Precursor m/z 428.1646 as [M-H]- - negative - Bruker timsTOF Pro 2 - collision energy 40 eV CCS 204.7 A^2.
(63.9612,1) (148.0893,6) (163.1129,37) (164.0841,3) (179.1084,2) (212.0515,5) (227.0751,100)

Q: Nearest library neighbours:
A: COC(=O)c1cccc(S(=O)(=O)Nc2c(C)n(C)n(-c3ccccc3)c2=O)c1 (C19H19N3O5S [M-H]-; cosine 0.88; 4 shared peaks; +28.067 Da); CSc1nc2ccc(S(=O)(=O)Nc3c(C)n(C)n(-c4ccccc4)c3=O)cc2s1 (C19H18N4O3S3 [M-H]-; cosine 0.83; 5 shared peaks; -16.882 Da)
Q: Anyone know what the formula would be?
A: C22H27N3O4S
Q: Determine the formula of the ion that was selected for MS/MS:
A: C22H26N3O4S-
Q: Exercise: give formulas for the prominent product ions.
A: 227.0751 C11H15O3S-, 163.1129 C11H15O-
Q: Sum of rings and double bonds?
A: 11
Q: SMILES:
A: COc1cc(C)c(S(=O)(=O)Nc2c(C)n(C)n(-c3ccccc3)c2=O)cc1C(C)C
